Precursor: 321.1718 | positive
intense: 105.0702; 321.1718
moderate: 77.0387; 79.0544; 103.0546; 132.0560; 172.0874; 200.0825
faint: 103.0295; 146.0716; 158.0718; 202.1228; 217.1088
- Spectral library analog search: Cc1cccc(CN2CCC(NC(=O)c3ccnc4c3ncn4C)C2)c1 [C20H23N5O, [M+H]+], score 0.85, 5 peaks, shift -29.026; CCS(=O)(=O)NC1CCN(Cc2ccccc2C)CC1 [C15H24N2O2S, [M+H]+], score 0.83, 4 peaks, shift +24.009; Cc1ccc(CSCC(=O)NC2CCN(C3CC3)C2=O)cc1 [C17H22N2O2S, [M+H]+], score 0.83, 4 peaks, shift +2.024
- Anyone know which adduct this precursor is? [M+H]+
- Which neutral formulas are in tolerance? C19H20N4O (+2.5 ppm), C15H28O5S (-3.8 ppm), C16H30ClO2P (-8.3 ppm); 30 CHNOPSFCl formulas within 10 ppm
- Composition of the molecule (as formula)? C19H20N4O
- Anyone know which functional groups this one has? lactam, nitrile, benzene ring, pyridine
- What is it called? 2-({[5-oxo-1-(2-phenylethyl)pyrrolidin-3-yl]methyl}amino)pyridine-3-carbonitrile
- Report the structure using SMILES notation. C1(=O)CC(CNc2ncccc2C#N)CN1CCc1ccccc1
- Which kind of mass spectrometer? Bruker timsTOF Pro 2
- Collision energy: 20/40/60 eV combined
- Collision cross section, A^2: 171.3
